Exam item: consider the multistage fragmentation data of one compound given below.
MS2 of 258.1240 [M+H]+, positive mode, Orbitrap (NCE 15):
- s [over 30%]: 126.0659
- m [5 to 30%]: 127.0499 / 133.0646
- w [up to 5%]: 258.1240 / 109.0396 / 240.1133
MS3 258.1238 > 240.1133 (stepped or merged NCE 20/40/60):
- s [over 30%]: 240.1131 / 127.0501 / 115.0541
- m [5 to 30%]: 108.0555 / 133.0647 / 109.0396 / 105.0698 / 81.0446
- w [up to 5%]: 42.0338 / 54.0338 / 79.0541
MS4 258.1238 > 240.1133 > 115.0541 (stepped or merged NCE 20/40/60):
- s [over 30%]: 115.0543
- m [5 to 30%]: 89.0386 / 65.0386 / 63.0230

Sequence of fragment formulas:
C14H16N3O2+ -(H2O)-> C14H14N3O+ -(C5H7N3O)-> C9H7+
Formula: C14H15N3O2. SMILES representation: c12ccccc1C(NC(=O)c1cn(C)cn1)C(O)C2.
